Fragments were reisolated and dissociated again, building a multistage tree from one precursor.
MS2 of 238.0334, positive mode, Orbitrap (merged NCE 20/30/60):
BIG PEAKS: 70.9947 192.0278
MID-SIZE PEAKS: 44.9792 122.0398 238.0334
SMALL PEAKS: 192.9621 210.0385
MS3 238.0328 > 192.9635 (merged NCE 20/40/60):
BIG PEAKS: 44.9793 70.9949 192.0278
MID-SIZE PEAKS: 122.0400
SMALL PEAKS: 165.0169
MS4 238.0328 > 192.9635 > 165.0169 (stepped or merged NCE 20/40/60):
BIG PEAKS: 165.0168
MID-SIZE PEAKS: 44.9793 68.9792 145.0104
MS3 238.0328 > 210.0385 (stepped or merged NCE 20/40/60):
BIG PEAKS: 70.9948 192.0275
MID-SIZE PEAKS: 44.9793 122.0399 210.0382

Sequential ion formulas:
C11H9FNO2S+ -(CO)-> C10H9FNOS+
1. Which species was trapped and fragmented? [M+H]+
2. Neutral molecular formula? C11H8FNO2S
3. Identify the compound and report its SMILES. O=C(O)Cc1csc(-c2ccc(F)cc2)n1
